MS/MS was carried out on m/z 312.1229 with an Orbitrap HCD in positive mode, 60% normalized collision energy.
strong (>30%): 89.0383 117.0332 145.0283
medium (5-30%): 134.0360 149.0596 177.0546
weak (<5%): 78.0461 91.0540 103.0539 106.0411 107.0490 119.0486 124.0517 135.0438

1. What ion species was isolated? [M+H-H2O]+
2. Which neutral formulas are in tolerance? C18H19NO5 (-0.4 ppm), C9H21FN5O5P (-0.7 ppm), C11H25ClN3O4P (-2.8 ppm), C12H28NO3PS2 (+4.1 ppm), C9H18F3N7OS (+4.9 ppm); 25 CHNOPSFCl formulas within 5 ppm
3. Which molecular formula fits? C18H19NO5
4. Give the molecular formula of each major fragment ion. 145.0283 C9H5O2+, 117.0332 C8H5O+, 89.0383 C7H5+
5. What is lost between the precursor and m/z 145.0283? C9H13NO2
6. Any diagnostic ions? 177.0546 = feruloyl acylium; 91.0540 = benzyl/tropylium
7. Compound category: Cinnamic acids and derivatives / Hydroxycinnamic acids and derivatives
8. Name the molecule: N-trans-Feruloyloctopamine
9. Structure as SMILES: COc1cc(C=CC(=O)NCC(O)c2ccc(O)cc2)ccc1O
10. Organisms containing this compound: Solanum melongena, Caroxylon tetrandrum, Solanum tuberosum and others
